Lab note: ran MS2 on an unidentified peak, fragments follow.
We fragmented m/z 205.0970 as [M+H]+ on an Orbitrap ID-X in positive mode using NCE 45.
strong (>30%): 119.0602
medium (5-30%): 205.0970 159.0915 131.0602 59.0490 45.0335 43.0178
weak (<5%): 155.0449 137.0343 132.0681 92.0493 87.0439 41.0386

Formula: C11H12N2O2
Smiles: c12ccccc1ncn2CC(C)C(=O)O
